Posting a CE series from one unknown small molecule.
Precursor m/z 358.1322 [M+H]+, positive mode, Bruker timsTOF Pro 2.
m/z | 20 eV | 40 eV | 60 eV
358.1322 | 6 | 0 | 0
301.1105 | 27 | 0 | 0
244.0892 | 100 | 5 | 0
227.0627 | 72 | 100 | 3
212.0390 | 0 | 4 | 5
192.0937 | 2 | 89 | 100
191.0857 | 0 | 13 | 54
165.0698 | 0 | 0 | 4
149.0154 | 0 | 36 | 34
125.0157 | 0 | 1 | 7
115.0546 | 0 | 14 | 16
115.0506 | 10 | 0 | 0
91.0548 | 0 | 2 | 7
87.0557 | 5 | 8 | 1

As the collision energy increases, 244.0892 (C15H15ClN+) gives way to 192.0937 (C15H12+) as the dominant ion.
Q: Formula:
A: C19H20ClN3O2
Q: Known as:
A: 2-amino-N-[2-(7-chloro-3-phenyl-1,2,3,4-tetrahydroisoquinolin-2-yl)-2-oxoethyl]acetamide
Q: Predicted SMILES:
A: NCC(=O)NCC(=O)N1Cc2cc(Cl)ccc2CC1c1ccccc1
